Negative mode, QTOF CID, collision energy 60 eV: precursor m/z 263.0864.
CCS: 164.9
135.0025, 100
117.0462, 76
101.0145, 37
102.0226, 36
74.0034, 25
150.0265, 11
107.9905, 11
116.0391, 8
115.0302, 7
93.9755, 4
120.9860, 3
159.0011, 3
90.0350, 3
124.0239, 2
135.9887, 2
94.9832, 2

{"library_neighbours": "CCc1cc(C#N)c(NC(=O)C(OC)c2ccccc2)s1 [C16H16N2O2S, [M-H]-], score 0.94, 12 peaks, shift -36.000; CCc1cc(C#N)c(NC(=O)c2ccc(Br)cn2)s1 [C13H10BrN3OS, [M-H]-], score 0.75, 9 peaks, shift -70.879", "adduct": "[M-H]-", "candidate_formulas": "C21H12 (-0.8 ppm), C13H16N2O2S (+1.6 ppm), C10H14F2N2O4 (+5.7 ppm), C15H17ClO2 (+7.5 ppm); 24 CHNOPSFCl formulas within 10 ppm", "formula": "C13H16N2O2S", "smiles": "CCc1cc(C#N)c(NC(=O)C(OC)C2CC2)s1"}
